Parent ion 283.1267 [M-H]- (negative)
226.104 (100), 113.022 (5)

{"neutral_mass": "284.1336", "candidate_formulas": "C14H18F2N2O2 (+1.2 ppm), C10H25N2O3PS (+5.7 ppm), C7H15F3N8O (+6.6 ppm), C14H21FN2OS (-6.6 ppm); 23 CHNOPSFCl formulas within 10 ppm", "formula": "C14H18F2N2O2", "fragments": "226.104 C12H14F2NO-; 113.022 C6H3F2-", "smiles": "CCCCC(=O)NC(C(=O)NC)c1ccc(F)c(F)c1", "instrument": "Bruker timsTOF Pro 2", "collision_energy": "20 eV", "ccs": "175.7"}
